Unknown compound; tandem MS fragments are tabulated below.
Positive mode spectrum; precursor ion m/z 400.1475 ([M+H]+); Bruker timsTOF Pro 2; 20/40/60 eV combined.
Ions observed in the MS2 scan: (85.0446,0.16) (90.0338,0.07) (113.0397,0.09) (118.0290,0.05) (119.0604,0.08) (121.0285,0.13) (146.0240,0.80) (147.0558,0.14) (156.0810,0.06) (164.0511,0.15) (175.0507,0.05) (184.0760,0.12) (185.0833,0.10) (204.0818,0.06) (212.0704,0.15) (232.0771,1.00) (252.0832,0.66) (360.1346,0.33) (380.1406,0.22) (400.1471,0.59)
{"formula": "C21H19F2N3O3", "smiles": "CC(F)(F)C1(C(=O)Nc2ccc(C(=O)N3CC(=O)Nc4ccccc43)cc2)CC1"}
